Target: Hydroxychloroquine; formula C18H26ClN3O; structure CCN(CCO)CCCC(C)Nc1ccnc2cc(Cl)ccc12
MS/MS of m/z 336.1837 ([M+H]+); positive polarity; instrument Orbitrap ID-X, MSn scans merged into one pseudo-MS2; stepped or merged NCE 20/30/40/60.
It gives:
strong (>30%): 247.0993
medium (5-30%): 191.0369 158.1537 336.1835 179.0369 156.0680 102.0912 205.0526 129.0571 69.0697
weak (<5%): 178.0292 163.0182 155.0602 203.0370 144.0680 58.0650
